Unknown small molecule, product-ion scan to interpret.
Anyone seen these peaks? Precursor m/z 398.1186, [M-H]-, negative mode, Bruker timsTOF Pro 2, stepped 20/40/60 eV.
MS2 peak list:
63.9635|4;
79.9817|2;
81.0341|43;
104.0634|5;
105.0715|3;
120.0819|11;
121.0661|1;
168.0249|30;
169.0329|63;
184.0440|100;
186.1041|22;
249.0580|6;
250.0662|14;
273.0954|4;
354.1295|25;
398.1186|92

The [M-H]- assignment implies a neutral mass of 398.1186 + 1.0073 = 399.1259 Da.
Taking C20H21N3O4S from the 147 candidates at 10 ppm (+1.5 ppm error, RDBE 12).
Interpretation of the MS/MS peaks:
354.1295 C19H20N3O2S-, loss of carbon dioxide (CO2)
186.1041 C11H12N3-, loss of C9H8O4S
184.0440 C8H10NO2S-, loss of C12H10N2O2
169.0329 C8H9O2S-, loss of C12H11N3O2
104.0634 C8H8-, loss of C12H12N3O4S
Assign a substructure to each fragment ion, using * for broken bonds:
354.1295 *c1cc(S(=O)(=O)Nc2ccn(C(C)c3ccccc3)n2)cc(C)c1C
186.1041 *Nc1ccn(C(C)c2ccccc2)n1
184.0440 *NS(=O)(=O)c1cc(*)c(C)c(C)c1
169.0329 *c1cc(S(*)(=O)=O)cc(C)c1C
With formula C20H21N3O4S, the structure that explains the spectrum is c1(C)cc(S(=O)(=O)Nc2ccn(C(C)c3ccccc3)n2)cc(C(=O)O)c1C.
